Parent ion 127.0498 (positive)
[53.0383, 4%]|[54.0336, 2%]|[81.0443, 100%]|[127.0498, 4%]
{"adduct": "[M+H]+", "formula": "C5H6N2O2", "rdbe": "4", "instrument": "Orbitrap ID-X", "collision_energy": "NCE 30%"}
